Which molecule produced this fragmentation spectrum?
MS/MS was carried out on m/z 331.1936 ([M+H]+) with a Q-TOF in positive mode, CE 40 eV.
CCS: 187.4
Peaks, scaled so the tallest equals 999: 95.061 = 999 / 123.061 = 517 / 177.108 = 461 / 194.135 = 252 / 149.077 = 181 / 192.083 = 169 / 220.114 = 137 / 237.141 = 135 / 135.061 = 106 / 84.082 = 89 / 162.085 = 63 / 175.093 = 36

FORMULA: C18H23FN4O
SMILES: C1CN(C(=O)NC(C)c2cn[nH]c2)CCC1c1ccc(F)cc1C
